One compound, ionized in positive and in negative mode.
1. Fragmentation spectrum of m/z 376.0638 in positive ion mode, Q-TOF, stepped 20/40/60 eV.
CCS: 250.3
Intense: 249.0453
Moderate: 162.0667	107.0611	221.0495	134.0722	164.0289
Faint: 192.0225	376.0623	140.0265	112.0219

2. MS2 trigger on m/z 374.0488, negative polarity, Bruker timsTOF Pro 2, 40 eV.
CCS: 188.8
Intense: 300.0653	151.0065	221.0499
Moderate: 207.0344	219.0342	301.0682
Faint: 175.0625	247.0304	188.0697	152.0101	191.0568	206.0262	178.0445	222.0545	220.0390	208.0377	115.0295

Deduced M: 375.0565 from 376.0638 as [M+H]+; 375.0561 from 374.0488 as [M-H]-.
{"formula": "C16H14ClN5O2S", "fragments": "from the [M-H]- precursor, 247.0304 C10H7N4O2S-; 221.0499 C9H9N4OS-; 219.0342 C9H7N4OS-; 207.0344 C8H7N4OS-; 175.0625 C8H7N4O-", "smiles": "Cc1nc2nc(SCC(=O)Nc3cccc(Cl)c3)[nH]c(=O)c2nc1C"}
